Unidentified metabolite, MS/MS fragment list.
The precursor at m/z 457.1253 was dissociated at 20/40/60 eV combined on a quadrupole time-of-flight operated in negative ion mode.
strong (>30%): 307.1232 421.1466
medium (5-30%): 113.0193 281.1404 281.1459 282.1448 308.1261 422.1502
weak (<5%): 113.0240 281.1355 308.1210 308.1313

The [M+Cl]- assignment implies a neutral mass of 457.1253 - 34.9694 = 422.1559 Da.
Formula: C18H26N6O2S2, +0.1 ppm, RDBE 9 (one of 192 candidates at 10 ppm).
Fragment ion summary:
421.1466 C18H25N6O2S2-, loss of hydrogen chloride (ClH)
307.1232 C14H19N4O2S-, loss of C4H7ClN2S
These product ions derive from C1CC(CNC(=O)Nc2nc(C)cs2)CC(CNC(=O)Nc2nc(C)cs2)C1, molecular formula C18H26N6O2S2.
